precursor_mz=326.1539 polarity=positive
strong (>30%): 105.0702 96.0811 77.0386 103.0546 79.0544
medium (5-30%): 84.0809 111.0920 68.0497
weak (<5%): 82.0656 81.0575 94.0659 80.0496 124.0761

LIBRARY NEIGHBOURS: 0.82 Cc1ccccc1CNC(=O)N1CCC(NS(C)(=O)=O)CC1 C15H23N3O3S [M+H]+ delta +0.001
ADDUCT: [M+H]+
NEUTRAL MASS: 325.1460
FORMULA: C15H23N3O3S
SMILES: NC(=O)CN1CCC(NS(=O)(=O)CCc2ccccc2)CC1
INSTRUMENT: Bruker timsTOF Pro 2
COLLISION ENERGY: 60 eV
CCS: 175.7
